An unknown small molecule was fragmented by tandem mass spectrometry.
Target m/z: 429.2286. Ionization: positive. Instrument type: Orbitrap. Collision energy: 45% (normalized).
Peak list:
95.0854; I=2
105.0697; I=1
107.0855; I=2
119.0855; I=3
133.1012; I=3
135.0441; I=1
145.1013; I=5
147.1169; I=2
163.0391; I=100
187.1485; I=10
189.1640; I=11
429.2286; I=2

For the [M+H-H2O]+ case the neutral comes to 429.2286 + 17.0033 = 446.2319 Da.
The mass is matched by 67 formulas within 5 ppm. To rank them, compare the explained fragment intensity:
C22H35FO8 +0.7 ppm, 100%
C18H34N6O5S +1.7 ppm, 100%
C25H34O7 +3.2 ppm, 100%
Candidate C25H34O7 preferred (+3.2 ppm, RDBE 9); candidates such as C22H35FO8 achieve the same coverage only with more heteroatom kinds.
Can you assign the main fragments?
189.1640 C14H21+, loss of C11H12O6
187.1485 C14H19+, loss of C11H14O6
163.0391 C9H7O3+, loss of C16H26O3
145.1013 C11H13+, loss of C14H20O6
Fragment-to-structure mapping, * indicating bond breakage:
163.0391 *Cc1c(O)cc(CO)c(C=O)c1*
Q: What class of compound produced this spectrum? Organoheterocyclic compounds / Benzofurans
The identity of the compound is CC(=O)OC1C(O)CC2(C)C(CCC(C)C23Cc2c(O)cc(CO)c(C=O)c2O3)C1(C)C, formula C25H34O7.
